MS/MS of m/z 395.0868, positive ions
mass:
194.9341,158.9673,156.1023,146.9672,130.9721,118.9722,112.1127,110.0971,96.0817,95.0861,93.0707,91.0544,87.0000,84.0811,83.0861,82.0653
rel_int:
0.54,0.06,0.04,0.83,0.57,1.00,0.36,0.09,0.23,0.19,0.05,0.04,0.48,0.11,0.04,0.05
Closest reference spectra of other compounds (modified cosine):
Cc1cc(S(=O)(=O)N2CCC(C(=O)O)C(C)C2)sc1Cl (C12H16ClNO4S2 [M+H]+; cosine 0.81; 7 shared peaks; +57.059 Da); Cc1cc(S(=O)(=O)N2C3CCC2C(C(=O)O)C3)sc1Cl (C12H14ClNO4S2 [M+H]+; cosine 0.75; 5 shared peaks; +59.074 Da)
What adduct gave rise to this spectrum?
[M+H]+
Enter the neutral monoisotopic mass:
394.0788
Give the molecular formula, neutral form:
C15H23ClN2O4S2
Substructure-indicative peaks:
84.0811 = tetrahydropyridinium (piperidine type)
DBE:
5
Enter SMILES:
CCOC(=O)N1CCC(C(C)NS(=O)(=O)c2cc(C)c(Cl)s2)CC1
MS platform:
Bruker timsTOF Pro 2
CE:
60 eV
Collision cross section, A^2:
182.5
